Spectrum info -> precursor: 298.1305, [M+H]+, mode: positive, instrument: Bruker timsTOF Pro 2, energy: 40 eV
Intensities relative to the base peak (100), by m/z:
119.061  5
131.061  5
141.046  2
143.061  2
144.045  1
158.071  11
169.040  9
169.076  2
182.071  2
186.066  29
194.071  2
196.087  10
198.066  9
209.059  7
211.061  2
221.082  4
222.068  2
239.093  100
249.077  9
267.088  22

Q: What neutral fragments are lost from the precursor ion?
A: CH5N (methylamine) to 267.088
Q: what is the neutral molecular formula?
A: C15H15N5O2
Q: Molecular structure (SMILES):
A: CNC(=O)CCc1nc2c(cnn2-c2ccccc2)c(=O)[nH]1
